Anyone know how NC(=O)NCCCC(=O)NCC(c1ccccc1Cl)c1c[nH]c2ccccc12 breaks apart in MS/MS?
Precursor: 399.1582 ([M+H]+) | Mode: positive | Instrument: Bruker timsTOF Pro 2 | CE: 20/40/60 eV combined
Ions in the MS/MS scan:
254.073|1.00 (C16H13ClN+)
154.042|0.43 (C8H9ClN+)
382.131|0.39 (C21H21ClN3O2+)
137.016|0.33 (C8H6Cl+)
265.074|0.32 (C13H14ClN2O2+)
218.097|0.22 (C16H12N+)
219.104|0.21 (C16H13N+)
118.066|0.15 (C8H8N+)
119.073|0.10 (C8H9N+)
112.040|0.09 (C5H6NO2+)
86.060|0.07 (C4H8NO+)
Ion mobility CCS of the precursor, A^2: 197.2
